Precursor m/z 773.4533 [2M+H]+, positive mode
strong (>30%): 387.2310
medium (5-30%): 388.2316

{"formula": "C20H27FN6O", "instrument": "Bruker timsTOF Pro 2", "collision_energy": "20 eV", "ccs": "262.4"}
